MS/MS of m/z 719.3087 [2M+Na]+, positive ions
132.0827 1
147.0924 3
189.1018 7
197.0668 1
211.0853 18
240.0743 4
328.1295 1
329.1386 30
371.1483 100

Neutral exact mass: 348.1586
Deduce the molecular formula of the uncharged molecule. C20H20N4O2
Structure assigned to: 1-[7-({[3-(3-methylphenyl)-1,2,4-oxadiazol-5-yl]methyl}amino)-2,3-dihydro-1H-indol-1-yl]ethan-1-one
Q: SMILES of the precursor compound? CC(=O)N1CCc2cccc(NCc3nc(-c4cccc(C)c4)no3)c21
Which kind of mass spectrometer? Bruker timsTOF Pro 2
Energy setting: 60 eV
CCS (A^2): 246.7
